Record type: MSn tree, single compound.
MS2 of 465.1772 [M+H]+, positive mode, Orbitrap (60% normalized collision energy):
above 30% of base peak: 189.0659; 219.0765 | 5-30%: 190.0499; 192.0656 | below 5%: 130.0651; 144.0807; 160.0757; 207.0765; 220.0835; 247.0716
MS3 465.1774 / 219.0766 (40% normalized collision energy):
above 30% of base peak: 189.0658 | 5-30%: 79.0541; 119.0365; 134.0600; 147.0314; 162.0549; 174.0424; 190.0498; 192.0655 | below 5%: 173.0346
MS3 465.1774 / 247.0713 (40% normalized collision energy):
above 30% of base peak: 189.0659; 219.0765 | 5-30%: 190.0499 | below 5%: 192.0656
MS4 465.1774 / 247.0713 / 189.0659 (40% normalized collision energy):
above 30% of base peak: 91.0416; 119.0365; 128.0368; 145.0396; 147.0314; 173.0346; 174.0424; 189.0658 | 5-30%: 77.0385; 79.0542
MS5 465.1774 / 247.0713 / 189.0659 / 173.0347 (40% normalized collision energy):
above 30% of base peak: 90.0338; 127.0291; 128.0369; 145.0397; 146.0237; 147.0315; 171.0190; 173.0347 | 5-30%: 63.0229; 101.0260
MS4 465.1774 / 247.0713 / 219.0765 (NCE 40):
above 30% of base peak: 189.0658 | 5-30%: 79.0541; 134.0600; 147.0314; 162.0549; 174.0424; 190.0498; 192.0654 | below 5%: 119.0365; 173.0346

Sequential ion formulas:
C24H25N4O6+, minus C13H14N2O3 gives C11H11N2O3+
C24H25N4O6+, minus C12H14N2O2 gives C12H11N2O4+, minus C2H2O2 gives C10H9N2O2+, minus CH4 gives C9H5N2O2+
C24H25N4O6+, minus C12H14N2O2 gives C12H11N2O4+, minus CO gives C11H11N2O3+
- What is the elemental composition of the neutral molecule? C24H24N4O6
- Assigned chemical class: Carboxylic acids and derivatives
- SMILES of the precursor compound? COC(=O)C(Cc1c[nH]c2ccccc12)NC(=O)Cn1cnc2cc(OC)c(OC)cc2c1=O
